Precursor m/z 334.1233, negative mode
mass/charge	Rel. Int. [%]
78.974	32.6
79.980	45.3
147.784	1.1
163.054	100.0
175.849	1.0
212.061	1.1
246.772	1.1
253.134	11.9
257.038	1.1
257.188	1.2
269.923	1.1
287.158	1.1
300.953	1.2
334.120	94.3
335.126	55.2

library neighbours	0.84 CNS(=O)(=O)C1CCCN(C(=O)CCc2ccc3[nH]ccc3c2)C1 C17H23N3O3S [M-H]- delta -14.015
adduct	[M-H]-
candidate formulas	C16H21N3O3S (+0.6 ppm), C14H18FN7S (-6.8 ppm), C12H21N3O8 (-6.8 ppm), C13H25N3O3S2 (-9.4 ppm); 56 CHNOPSFCl formulas within 10 ppm
formula	C16H21N3O3S
precursor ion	C16H20N3O3S-
rdbe	8
name	1-[3-(1H-indol-5-yl)propanoyl]piperidine-3-sulfonamide
smiles	NS(=O)(=O)C1CCCN(C(=O)CCc2ccc3[nH]ccc3c2)C1
instrument	Bruker timsTOF Pro 2
collision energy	stepped 20/40/60 eV
ccs	188.0
